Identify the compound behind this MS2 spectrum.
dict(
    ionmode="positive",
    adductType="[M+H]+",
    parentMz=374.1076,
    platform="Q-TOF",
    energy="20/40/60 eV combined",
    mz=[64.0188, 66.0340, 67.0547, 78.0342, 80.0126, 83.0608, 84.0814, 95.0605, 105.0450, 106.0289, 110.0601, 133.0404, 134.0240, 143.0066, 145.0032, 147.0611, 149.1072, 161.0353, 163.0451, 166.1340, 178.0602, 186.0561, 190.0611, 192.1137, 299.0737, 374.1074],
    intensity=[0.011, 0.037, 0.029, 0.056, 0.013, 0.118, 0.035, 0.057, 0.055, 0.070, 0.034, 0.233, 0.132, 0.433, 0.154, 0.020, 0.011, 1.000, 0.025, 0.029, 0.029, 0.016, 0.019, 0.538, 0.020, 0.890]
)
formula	C19H17ClFN3O2
name	2-[(2-chloro-6-fluorophenyl)methyl]-1-{3-methyl-[1,2]oxazolo[5,4-b]pyridine-5-carbonyl}pyrrolidine
smiles	Cc1noc2ncc(C(=O)N3CCCC3Cc3c(F)cccc3Cl)cc12
